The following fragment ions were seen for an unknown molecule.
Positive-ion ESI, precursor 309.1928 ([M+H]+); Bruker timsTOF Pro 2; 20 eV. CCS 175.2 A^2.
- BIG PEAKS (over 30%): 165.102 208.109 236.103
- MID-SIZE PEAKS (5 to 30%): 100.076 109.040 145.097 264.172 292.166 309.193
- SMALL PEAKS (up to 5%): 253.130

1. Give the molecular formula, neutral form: C15H24N4O3
2. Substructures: amide; methoxy; pyrrolidine; pyrazole
3. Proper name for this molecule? (2S,4S)-1-(1-tert-butyl-3-methyl-1H-pyrazole-4-carbonyl)-4-methoxypyrrolidine-2-carboxamide
4. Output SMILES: COC1CC(C(N)=O)N(C(=O)c2cn(C(C)(C)C)nc2C)C1
